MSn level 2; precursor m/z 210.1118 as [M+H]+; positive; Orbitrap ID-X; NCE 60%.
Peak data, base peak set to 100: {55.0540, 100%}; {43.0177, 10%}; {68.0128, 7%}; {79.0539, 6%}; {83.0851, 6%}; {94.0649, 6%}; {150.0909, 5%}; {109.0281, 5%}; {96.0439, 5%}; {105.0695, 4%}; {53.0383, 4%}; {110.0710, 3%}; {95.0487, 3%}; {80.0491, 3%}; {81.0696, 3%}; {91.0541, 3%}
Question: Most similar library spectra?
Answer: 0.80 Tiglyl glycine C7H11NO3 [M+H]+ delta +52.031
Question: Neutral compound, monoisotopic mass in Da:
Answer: 209.1052
Question: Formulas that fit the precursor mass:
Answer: C5H16N5O2P (+1.7 ppm), C9H17F2NS (-2.2 ppm), C11H15NO3 (-3.2 ppm); 4 CHNOPSFCl formulas within 5 ppm
Question: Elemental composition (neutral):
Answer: C11H15NO3
Question: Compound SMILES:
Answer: Cc1onc(C2CCCCC2)c1C(=O)O
